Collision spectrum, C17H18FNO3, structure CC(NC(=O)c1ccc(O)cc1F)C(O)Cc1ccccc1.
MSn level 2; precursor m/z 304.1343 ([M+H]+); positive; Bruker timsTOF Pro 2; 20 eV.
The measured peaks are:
strong (>30%): 131.0856 [C10H11+] 139.0199 [C7H4FO2+] 148.1130 286.1247 [C17H17FNO2+]
medium (5-30%): 131.0889 156.0466 [C7H7FNO2+] 166.1240 182.0629 [C9H9FNO2+]
Collision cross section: 170.7
